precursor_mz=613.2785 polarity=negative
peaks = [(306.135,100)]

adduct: [2M-H]-
formula: C16H21NO5
fragments: 306.135 C16H20NO5-
instrument: Bruker timsTOF Pro 2
collision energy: 20 eV
ccs: 237.9
